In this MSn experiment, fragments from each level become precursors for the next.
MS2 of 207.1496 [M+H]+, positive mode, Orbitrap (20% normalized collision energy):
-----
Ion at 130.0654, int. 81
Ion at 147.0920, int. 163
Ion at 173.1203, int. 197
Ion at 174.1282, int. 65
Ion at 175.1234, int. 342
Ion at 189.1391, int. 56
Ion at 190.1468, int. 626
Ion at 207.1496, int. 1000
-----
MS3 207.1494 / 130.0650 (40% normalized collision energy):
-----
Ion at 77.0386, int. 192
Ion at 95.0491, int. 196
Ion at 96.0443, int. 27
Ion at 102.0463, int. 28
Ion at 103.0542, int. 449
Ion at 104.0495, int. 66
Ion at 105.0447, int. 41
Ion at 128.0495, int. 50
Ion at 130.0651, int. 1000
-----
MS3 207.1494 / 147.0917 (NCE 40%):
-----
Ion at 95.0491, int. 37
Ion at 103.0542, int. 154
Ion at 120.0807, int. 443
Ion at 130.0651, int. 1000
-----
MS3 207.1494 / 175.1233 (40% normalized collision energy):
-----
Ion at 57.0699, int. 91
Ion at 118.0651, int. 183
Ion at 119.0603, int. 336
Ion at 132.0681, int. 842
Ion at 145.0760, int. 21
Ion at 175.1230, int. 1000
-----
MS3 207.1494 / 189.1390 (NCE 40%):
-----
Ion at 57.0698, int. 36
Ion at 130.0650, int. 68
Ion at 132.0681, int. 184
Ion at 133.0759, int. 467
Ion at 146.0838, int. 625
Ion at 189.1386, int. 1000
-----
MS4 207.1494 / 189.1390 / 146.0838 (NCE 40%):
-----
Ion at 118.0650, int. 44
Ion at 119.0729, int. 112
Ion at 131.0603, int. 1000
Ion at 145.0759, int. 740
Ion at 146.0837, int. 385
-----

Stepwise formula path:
C12H19N2O+, minus C3H11NO gives C9H8N+
C12H19N2O+, minus C3H8O gives C9H11N2+
C12H19N2O+, minus CH4O gives C11H15N2+
C12H19N2O+, minus H2O gives C12H17N2+, minus C3H7 gives C9H10N2+
Which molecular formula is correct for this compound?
C12H18N2O
Which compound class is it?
Benzene and substituted derivatives / Toluenes
Inferred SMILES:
CCCCc1ccc(N=CNO)c(C)c1
